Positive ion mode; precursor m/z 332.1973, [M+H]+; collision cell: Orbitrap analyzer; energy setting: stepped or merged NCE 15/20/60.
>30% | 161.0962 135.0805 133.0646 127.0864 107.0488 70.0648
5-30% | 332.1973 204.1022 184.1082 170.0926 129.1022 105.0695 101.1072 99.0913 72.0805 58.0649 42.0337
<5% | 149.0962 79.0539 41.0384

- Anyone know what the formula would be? C18H25N3O3
- Identity: N-[(1R,2S)-2-(4-ethoxyphenyl)cyclopropyl]-3,4-dimethyl-5-oxopiperazine-1-carboxamide
- SMILES: CCOc1ccc(C2CC2NC(=O)N2CC(=O)N(C)C(C)C2)cc1
